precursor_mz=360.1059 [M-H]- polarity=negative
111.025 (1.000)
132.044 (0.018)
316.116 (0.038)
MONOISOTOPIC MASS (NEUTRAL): 361.1126
Which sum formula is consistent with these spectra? C19H17F2NO4
What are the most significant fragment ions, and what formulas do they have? 316.116 C18H16F2NO2-, 111.025 C6H4FO-
Substructure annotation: carboxylic acid; amide; benzene ring; piperidine; aryl fluoride
Common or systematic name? 3-fluoro-4-[4-(4-fluorophenoxy)piperidine-1-carbonyl]benzoic acid
Structural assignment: C1(Oc2ccc(F)cc2)CCN(C(=O)c2ccc(C(=O)O)cc2F)CC1
MS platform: Bruker timsTOF Pro 2
CE: 40 eV
CCS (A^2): 197.9
